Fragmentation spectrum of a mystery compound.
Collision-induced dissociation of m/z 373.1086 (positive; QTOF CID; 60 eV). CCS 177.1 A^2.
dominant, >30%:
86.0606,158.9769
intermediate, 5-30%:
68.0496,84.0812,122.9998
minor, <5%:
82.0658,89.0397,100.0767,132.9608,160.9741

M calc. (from [M+H]+): 373.1086 - 1.0073 = 372.1013 Da
With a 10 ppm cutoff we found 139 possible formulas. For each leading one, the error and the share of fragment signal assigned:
C17H22Cl2N2O3 +1.5 ppm, 100%
C16H22ClN2O4P +2.0 ppm, 100%
C14H21N4O4PS -2.1 ppm, 100%
Coverage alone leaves C17H22Cl2N2O3 and C16H22ClN2O4P tied. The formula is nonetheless C17H22Cl2N2O3 (+1.5 ppm, RDBE 7).
Assigned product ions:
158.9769 C7H5Cl2+, loss of C10H18N2O3
122.9998 C7H4Cl+, loss of C10H19ClN2O3
86.0606 C4H8NO+, loss of C13H15Cl2NO2
84.0812 C5H10N+, loss of C12H13Cl2NO3; tetrahydropyridinium (piperidine type)
68.0496 C4H6N+, loss of C13H17Cl2NO3
Record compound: 5-{4-[(3,4-dichlorophenyl)methoxy]piperidine-1-carbonyl}pyrrolidin-3-ol [C17H22Cl2N2O3] O=C(C1CC(O)CN1)N1CCC(OCc2ccc(Cl)c(Cl)c2)CC1
WARNING: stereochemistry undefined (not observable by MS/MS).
